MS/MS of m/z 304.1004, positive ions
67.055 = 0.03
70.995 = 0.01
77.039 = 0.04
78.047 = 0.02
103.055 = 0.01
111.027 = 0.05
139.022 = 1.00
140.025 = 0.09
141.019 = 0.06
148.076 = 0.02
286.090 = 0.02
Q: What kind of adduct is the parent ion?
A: [M+H]+
Q: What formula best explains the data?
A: C16H17NO3S
Q: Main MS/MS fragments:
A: 139.022 C7H7OS+, 111.027 C6H7S+, 77.039 C6H5+
Q: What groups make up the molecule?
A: carboxylic acid, amide, benzene ring, thiophene
Q: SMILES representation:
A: Cc1cc(C)c(C(=O)NCC(C(=O)O)c2ccccc2)s1
Q: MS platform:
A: Bruker timsTOF Pro 2
Q: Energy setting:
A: 20/40/60 eV combined
Q: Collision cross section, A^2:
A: 167.4
